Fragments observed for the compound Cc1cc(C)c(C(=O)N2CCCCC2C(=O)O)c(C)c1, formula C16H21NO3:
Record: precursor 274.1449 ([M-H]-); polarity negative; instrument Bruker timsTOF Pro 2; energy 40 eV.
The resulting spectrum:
| m/z | rel. int. |
|---|---|
| 214.1245 | 100 |
| 212.1070 | 48 |
| 172.0749 | 17 |
| 160.0750 | 10 |
| 145.0660 | 90 |
| 119.0852 | 80 |
| 110.0607 | 16 |
| 108.0479 | 16 |
Ion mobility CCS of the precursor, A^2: 169.0
